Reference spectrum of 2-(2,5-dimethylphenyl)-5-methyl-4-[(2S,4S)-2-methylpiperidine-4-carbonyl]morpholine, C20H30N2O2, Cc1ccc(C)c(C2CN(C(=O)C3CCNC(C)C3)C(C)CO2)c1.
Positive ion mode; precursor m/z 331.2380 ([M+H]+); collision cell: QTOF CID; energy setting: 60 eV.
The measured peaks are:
Strong: 93.0577	98.0967	108.0811	119.0859	126.0916	131.0858
Medium: 79.0542	81.0700	82.0653	83.0855	84.0448	91.0549	98.0604	116.0623	133.0894	148.1124
